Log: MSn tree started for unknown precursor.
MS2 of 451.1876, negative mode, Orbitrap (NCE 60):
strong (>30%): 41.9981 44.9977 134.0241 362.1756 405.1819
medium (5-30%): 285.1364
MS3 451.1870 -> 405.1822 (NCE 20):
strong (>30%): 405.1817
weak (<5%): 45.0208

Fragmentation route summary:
C25H27N2O6- -(CH2O2)-> C24H25N2O4-
1. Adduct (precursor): [M+HCOO]-
2. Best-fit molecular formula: C24H26N2O4
3. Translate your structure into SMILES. NC(=O)c1cccc(Oc2ccc(NC(=O)C34CC5CC(CC(O)(C5)C3)C4)cc2)c1
